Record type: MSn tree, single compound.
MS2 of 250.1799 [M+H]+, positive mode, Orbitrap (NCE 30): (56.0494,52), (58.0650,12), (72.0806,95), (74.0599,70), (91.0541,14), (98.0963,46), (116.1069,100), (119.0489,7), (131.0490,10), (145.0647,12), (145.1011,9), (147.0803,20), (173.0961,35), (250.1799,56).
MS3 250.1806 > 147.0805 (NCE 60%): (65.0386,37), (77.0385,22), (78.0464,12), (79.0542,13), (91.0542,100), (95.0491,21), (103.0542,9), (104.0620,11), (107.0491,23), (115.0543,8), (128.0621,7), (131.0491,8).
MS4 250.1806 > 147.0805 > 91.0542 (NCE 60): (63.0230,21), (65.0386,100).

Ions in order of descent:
C15H24NO2+ -(C5H13NO)-> C10H11O+ -(C3H4O)-> C7H7+
1. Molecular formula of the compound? C15H23NO2
2. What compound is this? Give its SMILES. c1cccc(OCC(O)CNC(C)C)c1CC=C
3. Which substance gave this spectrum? Alprenolol
